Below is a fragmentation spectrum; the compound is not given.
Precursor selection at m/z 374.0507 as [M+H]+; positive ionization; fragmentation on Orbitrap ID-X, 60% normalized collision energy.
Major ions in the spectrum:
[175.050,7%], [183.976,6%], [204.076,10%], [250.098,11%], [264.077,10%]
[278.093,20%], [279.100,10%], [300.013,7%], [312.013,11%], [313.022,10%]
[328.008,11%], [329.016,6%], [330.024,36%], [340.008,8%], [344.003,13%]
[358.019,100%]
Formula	C17H16BrN3O2
Smiles	COc1cc2ncnc(N(C)c3cccc(Br)c3)c2cc1OC
Name	EBE-A22
